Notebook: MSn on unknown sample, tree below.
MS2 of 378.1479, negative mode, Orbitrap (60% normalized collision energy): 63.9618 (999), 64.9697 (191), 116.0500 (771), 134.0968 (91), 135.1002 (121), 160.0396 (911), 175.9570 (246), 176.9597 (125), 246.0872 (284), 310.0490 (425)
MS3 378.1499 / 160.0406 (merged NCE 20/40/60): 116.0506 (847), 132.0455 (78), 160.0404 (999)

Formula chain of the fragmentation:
C18H24N3O4S-, minus C9H18N2O2S gives C9H6NO2-
So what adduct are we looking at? [M-H]-
What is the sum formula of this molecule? C18H25N3O4S
In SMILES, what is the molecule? O=C(NCC(=O)N1CCN(C2CCS(=O)(=O)CC2)CC1)c1ccccc1
